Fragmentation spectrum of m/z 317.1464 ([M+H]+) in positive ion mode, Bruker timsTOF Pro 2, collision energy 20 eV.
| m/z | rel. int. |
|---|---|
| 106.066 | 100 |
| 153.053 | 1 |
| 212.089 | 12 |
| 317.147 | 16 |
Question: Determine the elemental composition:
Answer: C18H18F2N2O
Question: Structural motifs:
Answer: amide, benzene ring, pyridine, aryl fluoride
Question: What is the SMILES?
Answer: n1ccc(CCNC(=O)C2(c3c(F)cccc3F)CCC2)cc1
Question: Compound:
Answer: 1-(2,6-difluorophenyl)-N-[2-(pyridin-4-yl)ethyl]cyclobutane-1-carboxamide
